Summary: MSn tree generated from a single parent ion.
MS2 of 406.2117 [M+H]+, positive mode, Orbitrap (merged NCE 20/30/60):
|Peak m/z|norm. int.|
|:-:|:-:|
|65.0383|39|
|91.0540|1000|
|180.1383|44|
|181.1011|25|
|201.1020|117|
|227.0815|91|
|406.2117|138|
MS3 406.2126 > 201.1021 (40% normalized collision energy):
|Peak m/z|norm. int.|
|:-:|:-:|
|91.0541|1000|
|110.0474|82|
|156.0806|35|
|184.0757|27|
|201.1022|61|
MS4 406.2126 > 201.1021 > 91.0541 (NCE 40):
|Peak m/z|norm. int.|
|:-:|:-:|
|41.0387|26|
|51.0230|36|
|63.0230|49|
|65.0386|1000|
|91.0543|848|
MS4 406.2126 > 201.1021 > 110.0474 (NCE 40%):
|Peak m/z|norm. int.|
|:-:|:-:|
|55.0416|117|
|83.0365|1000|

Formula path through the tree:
C24H28N3O3+ -(C12H15NO2)-> C12H13N2O+ -(C5H6N2O)-> C7H7+
C24H28N3O3+ -(C12H15NO2)-> C12H13N2O+ -(C7H7)-> C5H6N2O+
Formula: C24H27N3O3
Smiles: c1cccc(Cn2cc(NC(=O)NC(C)(C)COCc3ccccc3)ccc2=O)c1
